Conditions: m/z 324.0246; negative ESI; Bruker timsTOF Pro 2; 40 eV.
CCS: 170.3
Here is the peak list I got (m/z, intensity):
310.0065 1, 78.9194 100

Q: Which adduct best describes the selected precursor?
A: [M-H]-
Q: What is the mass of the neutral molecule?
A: 325.0314
Q: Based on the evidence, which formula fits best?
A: C14H16BrNO3
Q: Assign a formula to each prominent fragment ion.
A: 78.9194 Br-
Q: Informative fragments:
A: 78.9194 = bromide
Q: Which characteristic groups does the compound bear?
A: carboxylic acid; amide; benzene ring; aryl bromide
Q: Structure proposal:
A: Cc1ccc(C(=O)N(CC(=O)O)CC2CC2)c(Br)c1
Q: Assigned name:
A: 2-[1-(2-bromo-4-methylphenyl)-N-(cyclopropylmethyl)formamido]acetic acid
